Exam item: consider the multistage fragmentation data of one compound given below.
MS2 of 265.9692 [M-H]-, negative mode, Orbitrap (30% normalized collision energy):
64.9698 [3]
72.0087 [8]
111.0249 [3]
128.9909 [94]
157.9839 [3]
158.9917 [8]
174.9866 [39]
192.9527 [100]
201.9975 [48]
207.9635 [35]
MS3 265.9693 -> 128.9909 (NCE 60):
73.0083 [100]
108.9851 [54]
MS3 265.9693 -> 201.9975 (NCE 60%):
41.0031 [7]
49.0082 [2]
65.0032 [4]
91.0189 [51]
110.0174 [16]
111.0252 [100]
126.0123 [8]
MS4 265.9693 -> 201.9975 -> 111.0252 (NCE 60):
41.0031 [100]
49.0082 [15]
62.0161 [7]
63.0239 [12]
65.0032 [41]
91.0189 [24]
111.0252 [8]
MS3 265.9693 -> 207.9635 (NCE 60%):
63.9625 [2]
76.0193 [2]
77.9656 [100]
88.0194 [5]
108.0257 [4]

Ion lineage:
C8H6ClFNO4S- -(C2H3NO4S)-> C6H3ClF-
C8H6ClFNO4S- -(CHClO)-> C7H5FNO3S-
C8H6ClFNO4S- -(C2H2O2)-> C6H4ClFNO2S-
FORMULA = C8H7ClFNO4S
SMILES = O=C(O)CNS(=O)(=O)c1ccc(F)cc1Cl
